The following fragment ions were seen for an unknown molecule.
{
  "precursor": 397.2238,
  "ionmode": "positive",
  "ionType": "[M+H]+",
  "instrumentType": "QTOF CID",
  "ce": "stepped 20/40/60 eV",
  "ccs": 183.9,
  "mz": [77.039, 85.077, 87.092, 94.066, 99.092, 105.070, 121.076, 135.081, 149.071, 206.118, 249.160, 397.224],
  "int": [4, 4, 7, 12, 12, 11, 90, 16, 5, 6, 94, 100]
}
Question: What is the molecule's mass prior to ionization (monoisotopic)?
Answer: 396.2161
Question: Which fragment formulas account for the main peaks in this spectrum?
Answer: 249.160 C14H21N2O2+; 135.081 C9H11O+; 121.076 C7H9N2+; 99.092 C5H11N2+; 94.066 C6H8N+
Question: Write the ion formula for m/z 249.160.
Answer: C14H21N2O2+
Question: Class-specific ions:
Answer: 77.039 = phenyl
Question: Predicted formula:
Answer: C22H28N4O3
Question: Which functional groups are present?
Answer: amide; benzene ring; piperazine; pyrazole
Question: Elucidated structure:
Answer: c1(C)cc(C)cc(OCC(=O)N2CCN(C(=O)C3CCc4[nH]ncc4C3)CC2)c1
